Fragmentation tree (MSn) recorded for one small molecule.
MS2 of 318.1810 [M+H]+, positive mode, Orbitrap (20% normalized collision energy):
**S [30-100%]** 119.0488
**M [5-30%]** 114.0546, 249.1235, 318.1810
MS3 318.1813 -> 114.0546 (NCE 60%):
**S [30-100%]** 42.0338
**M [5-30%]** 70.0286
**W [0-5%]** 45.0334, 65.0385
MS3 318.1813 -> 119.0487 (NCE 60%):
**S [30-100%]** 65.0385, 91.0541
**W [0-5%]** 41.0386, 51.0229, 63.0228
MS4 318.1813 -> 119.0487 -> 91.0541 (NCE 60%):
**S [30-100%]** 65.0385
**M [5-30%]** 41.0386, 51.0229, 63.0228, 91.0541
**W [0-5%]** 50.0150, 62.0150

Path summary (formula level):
C17H24N3O3+ -(C12H16N2O)-> C5H8NO2+
C17H24N3O3+ -(C9H17N3O2)-> C8H7O+ -(CO)-> C7H7+
{"formula": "C17H23N3O3", "smiles": "c1cc(C)ccc1C(=O)N1CCN(C(=O)N2CCOCC2)CC1"}
